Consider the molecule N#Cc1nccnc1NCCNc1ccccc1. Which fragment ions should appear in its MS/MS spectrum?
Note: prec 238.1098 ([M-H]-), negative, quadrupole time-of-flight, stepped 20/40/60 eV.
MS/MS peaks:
92.026 (9) [C4H2N3-]
92.051 (14) [C6H6N-]
119.036 (95) [C5H3N4-]
132.044 (6) [C6H4N4-]
145.051 (5) [C7H5N4-]
238.110 (100) [C13H12N5-]
CCS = 156.2
